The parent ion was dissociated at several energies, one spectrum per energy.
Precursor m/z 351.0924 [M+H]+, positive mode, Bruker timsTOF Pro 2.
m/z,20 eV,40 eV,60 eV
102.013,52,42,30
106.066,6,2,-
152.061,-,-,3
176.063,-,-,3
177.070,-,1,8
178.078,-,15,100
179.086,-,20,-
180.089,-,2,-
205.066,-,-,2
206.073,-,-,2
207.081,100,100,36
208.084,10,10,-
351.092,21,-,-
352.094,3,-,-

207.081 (C15H11O+) rules the low-energy spectrum, and 178.078 (C14H10+) rules the high-energy one.
Which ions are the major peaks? 207.081 C15H11O+, 179.086 C14H11+, 178.078 C14H10+, 102.013 C2H4N3S+
Deduce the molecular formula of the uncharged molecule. C18H14N4O2S
Proper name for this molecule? 1-[(1-benzofuran-2-yl)(phenyl)methyl]-3-(1,3,4-thiadiazol-2-yl)urea
What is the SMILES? O=C(Nc1nncs1)NC(c1ccccc1)c1cc2ccccc2o1
